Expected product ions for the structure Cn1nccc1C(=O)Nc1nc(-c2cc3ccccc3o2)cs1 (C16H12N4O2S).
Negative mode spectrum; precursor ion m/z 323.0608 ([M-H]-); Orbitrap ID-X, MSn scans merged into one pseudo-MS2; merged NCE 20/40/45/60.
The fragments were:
54.0347: 258; 57.9755: 59; 70.9835: 31; 81.0457: 161 C4H5N2-; 101.0397: 91 C8H5-; 144.0039: 58; 149.0466: 999; 173.0065: 388; 180.0234: 27; 214.0204: 332 C11H6N2OS-; 241.0075: 100 C12H5N2O2S-; 323.0608: 689 C16H11N4O2S-.
